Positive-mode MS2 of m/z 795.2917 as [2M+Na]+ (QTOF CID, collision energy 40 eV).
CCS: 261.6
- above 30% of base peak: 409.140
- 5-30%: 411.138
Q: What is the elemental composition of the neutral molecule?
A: C20H23ClN4O2
Q: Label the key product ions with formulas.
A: 409.140 C20H23ClN4NaO2+
Q: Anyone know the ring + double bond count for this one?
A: 11
